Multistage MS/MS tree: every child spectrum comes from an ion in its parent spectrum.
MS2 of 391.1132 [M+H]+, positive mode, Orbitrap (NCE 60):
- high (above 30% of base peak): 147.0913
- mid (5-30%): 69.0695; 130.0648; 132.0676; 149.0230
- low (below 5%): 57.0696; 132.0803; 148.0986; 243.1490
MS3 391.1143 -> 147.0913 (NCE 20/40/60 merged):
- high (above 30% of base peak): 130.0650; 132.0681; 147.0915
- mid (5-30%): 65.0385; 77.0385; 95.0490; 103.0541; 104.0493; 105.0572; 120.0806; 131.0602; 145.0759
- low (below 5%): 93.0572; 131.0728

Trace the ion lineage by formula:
C19H23N2O3S2+ -(C10H12O3S2)-> C9H11N2+
Question: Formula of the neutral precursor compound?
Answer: C19H22N2O3S2
Question: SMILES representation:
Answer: O=C(Nc1ccc2c(c1)CCCN2S(=O)(=O)c1cccs1)C1CCCC1
